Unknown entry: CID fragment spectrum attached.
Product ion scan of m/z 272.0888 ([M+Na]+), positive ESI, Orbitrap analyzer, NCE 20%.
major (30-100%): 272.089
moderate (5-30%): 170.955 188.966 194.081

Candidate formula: C13H15NO4
Assigned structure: COc1ccccc1N1CC(C(=O)O)CCC1=O
